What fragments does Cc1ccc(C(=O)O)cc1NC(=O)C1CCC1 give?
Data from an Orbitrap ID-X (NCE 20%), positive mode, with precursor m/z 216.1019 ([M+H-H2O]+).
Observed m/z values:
{55.054(48) "C4H7+",160.076(144) "C10H10NO+",188.071(80) "C11H10NO2+",216.103(999) "C13H14NO2+"}
